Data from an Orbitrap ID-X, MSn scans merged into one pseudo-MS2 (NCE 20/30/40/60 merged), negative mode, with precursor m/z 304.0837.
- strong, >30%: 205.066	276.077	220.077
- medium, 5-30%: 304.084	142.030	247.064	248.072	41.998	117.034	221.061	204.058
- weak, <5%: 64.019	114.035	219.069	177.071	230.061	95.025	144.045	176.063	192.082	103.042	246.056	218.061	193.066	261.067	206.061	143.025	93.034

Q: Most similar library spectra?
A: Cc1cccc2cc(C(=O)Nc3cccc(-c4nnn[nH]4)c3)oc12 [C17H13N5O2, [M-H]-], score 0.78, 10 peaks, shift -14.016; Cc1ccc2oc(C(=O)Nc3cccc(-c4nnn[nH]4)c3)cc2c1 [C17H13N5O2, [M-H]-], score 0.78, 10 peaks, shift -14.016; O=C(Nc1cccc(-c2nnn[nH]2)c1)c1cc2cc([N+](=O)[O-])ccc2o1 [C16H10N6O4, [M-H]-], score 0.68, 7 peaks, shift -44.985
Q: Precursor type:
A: [M-H]-
Q: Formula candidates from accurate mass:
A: C16H11N5O2 (-1.0 ppm), C10H16ClF4N3O (-2.7 ppm), C11H14F3N5S (-4.0 ppm), C10H22Cl2FN3S (+4.7 ppm), C11H19F4NS2 (+4.8 ppm); 26 CHNOPSFCl formulas within 5 ppm
Q: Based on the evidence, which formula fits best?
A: C16H11N5O2
Q: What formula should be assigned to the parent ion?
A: C16H10N5O2-
Q: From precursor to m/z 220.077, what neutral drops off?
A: CN4O
Q: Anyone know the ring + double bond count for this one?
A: 14
Q: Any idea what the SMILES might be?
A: O=C(Nc1cccc(-c2nn[nH]n2)c1)c1cc2ccccc2o1
